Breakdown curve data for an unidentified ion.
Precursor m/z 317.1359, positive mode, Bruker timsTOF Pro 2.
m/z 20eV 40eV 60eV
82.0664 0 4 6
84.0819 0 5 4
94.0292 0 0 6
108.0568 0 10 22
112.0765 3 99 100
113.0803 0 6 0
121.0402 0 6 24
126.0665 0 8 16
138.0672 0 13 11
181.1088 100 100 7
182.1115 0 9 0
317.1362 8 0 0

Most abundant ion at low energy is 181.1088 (C8H13N4O+); at high energy it is 112.0765 (C6H10NO+).
ADDUCT	[M+H]+
FRAGMENTS	181.1088 C8H13N4O+, 138.0672 C6H8N3O+, 126.0665 C5H8N3O+, 121.0402 C6H5N2O+, 112.0765 C6H10NO+, 108.0568 C5H6N3+
FORMULA	C14H16N6O3
SMILES	c1ncn(CC2CN(Cc3nc(-c4ccoc4)no3)CCO2)n1
